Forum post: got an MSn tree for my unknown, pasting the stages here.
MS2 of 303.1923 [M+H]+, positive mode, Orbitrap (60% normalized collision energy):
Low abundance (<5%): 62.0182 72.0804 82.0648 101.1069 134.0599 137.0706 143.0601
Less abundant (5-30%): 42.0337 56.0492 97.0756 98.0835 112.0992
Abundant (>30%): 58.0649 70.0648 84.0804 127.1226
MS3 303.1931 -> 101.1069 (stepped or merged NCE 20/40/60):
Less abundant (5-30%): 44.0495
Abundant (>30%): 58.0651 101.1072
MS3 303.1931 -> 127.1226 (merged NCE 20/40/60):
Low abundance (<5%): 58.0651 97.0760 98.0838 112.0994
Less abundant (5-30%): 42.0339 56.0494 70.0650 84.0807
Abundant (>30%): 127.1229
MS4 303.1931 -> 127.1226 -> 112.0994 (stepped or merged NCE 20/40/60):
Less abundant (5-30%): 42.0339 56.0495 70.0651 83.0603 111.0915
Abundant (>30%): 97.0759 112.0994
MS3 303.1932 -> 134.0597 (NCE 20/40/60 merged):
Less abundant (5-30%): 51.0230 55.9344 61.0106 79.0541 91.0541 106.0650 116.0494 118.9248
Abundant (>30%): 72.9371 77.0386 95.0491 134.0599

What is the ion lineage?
C15H23N6O+ -(C10H10N4O)-> C5H13N2+
C15H23N6O+ -(C8H8N4O)-> C7H15N2+ -(CH3)-> C6H12N2+
Which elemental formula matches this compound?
C15H22N6O
Annotation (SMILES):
COc1cccc(-c2cn(CCN3CCN(C)CC3)nn2)n1
